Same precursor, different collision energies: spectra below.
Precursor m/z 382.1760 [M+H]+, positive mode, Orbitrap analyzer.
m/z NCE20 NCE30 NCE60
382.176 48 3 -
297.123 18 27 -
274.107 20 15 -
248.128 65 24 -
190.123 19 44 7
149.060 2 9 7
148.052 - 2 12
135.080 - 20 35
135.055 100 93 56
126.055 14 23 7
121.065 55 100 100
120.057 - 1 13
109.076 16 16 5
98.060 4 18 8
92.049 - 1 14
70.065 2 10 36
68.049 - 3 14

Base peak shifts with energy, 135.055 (C7H7N2O+) first, then 121.065 (C8H9O+) at the top of the ramp.
1. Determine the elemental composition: C21H23N3O4
2. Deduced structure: C1(c2ccc(OC)cc2)C(C(=O)NCc2ccncc2)OCC(=O)N1C1CC1
